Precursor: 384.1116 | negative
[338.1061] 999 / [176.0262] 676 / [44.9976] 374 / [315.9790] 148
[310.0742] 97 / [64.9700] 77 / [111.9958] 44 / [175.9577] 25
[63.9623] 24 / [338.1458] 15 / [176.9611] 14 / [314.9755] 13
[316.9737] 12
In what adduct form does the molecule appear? [M+HCOO]-
Which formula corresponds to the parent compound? C19H18ClN3O
Assigned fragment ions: 338.1061 C19H17ClN3O-, 310.0742 C17H13ClN3O-
Inferred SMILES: CCn1cc(-c2ccc(Cl)cc2)cc1C(=O)NCc1cccnc1
Which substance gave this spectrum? 4-(4-CHLOROPHENYL)-1-ETHYL-N-[(PYRIDIN-3-YL)METHYL]-1H-PYRROLE-2-CARBOXAMIDE
MS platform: Orbitrap ID-X, MSn scans merged into one pseudo-MS2
CE: NCE 15/20/40/60 merged
